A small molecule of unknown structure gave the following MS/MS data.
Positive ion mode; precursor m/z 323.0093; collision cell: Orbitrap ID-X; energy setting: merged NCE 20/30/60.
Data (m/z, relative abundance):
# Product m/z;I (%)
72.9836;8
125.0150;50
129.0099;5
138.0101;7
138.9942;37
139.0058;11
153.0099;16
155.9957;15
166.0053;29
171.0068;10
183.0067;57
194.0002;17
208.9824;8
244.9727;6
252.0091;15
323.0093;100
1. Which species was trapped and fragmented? [M+H]+
2. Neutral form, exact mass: 322.0024
3. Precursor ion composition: C13H9Cl2N4O2+
4. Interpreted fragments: 183.0067 C6H4ClN4O+, 138.9942 C7H4ClO+, 125.0150 C7H6Cl+
5. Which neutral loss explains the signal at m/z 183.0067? C7H5ClO
6. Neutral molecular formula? C13H8Cl2N4O2
7. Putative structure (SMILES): O=C(Cn1nc2ccc(Cl)nn2c1=O)c1ccc(Cl)cc1
